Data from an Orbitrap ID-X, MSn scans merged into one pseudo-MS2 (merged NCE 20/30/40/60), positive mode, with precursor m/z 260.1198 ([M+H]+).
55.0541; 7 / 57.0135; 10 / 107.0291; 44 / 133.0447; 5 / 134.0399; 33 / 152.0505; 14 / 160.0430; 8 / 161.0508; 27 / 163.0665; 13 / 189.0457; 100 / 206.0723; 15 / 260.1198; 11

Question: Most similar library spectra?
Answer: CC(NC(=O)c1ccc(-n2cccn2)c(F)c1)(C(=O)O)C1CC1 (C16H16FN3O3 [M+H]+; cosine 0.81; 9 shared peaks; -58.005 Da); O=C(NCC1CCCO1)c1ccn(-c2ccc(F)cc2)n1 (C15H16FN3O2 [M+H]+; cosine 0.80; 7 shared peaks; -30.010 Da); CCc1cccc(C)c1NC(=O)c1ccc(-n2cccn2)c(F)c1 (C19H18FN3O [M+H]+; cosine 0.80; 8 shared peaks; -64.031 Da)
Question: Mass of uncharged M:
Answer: 259.1121
Question: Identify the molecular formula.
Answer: C14H14FN3O
Question: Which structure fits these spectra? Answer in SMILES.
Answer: O=C(NCC1CC1)c1cc(-c2ccn[nH]2)ccc1F
